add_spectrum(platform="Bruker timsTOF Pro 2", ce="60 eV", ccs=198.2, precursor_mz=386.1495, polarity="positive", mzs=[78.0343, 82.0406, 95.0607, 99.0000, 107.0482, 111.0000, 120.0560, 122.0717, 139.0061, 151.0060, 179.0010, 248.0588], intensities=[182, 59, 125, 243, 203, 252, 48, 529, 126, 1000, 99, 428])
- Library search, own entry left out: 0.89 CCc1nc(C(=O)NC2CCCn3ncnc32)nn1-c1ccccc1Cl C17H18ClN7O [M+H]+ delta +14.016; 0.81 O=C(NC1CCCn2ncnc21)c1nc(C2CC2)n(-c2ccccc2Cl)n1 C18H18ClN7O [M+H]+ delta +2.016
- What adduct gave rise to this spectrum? [M+H]+
- Give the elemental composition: C18H20ClN7O
- Predicted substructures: amide; benzene ring; aryl chloride
- Propose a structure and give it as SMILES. CCCc1nc(C(=O)NC2(c3nnc[nH]3)CCC2)nn1-c1ccccc1Cl
- Identity: 1-(2-chlorophenyl)-5-propyl-N-[1-(4H-1,2,4-triazol-3-yl)cyclobutyl]-1H-1,2,4-triazole-3-carboxamide
